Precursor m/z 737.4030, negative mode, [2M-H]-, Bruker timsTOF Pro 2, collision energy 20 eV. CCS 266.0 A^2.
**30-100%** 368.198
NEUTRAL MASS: 369.2052
FORMULA: C21H27N3O3
RDBE: 10
